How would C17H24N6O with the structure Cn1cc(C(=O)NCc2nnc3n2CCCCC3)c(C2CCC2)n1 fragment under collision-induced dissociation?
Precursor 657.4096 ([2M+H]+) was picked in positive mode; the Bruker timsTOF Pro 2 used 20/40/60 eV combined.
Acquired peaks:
mass/charge	height (%)
163.0868	34.7
329.2087	100.0
CCS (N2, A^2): 253.2
